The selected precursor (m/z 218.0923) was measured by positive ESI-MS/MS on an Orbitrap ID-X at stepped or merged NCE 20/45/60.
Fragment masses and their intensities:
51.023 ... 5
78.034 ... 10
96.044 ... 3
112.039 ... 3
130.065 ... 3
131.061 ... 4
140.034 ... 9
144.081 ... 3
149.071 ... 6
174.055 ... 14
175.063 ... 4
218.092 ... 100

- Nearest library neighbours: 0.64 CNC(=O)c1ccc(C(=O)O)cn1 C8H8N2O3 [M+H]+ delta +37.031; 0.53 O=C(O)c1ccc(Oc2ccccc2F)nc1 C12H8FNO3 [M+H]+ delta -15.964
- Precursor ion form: [M+H]+
- Write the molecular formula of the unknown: C11H11N3O2
- Inferred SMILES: c1(C)cc(C)nn1-c1ccc(C(=O)O)cn1
